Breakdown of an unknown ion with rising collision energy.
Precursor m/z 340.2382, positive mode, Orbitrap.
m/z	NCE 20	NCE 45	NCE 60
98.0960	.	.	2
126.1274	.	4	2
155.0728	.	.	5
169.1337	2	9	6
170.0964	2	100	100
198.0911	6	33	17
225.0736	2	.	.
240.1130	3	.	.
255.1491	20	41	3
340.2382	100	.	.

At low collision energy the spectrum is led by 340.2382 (C21H30N3O+); at high energy, 170.0964 (C12H12N+) takes over.
PRECURSOR_TYPE:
[M+H]+
What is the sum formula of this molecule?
C21H29N3O
SMILES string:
Cc1ccc(-n2cccc2CC(=O)NCCCN2CCCCC2)cc1
Can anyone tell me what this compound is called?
2-[1-(4-METHYLPHENYL)-1H-PYRROL-2-YL]-N-[3-(PIPERIDIN-1-YL)PROPYL]ACETAMIDE
